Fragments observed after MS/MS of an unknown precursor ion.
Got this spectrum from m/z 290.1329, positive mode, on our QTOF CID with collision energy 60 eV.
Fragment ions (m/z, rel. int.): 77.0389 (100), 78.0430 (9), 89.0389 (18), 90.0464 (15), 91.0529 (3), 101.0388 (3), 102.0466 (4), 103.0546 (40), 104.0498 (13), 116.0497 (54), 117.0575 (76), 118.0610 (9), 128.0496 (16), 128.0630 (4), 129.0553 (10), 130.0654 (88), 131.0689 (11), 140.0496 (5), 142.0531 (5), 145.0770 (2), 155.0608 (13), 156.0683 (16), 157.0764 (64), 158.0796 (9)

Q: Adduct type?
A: [M+H]+
Q: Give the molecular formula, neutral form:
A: C15H19N3OS
Q: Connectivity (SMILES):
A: n1(-c2ccccc2)ccc(CSC(C)C(=O)N(C)C)n1
